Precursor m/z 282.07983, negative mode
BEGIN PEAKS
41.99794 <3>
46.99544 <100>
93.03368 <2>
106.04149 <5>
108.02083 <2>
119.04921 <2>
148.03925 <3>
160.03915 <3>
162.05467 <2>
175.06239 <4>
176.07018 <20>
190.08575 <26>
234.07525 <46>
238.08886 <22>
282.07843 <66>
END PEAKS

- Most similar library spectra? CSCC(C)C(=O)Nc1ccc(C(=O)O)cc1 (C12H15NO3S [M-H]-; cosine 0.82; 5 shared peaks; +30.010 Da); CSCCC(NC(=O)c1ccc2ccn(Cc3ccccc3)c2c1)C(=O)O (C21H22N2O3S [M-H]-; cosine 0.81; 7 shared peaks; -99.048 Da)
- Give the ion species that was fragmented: [M-H]-
- Neutral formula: C13H17NO4S
- Give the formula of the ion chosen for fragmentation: C13H16NO4S-
- From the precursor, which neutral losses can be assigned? CO2 (carbon dioxide) to 238.08886; CH4S (methanethiol) to 234.07525
- Total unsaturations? 6
- Tentative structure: COc1ccc(C(=O)NC(CCSC)C(=O)O)cc1
- Which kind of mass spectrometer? Orbitrap ID-X
- CE: merged NCE 20/30/60
